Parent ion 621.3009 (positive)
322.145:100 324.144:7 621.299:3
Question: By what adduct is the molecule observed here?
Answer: [2M+Na]+
Question: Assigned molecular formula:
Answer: C15H25NO3S
Question: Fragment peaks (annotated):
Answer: 322.145 C15H25NNaO3S+
Question: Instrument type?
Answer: Bruker timsTOF Pro 2
Question: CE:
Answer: 20 eV
Question: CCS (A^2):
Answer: 252.4
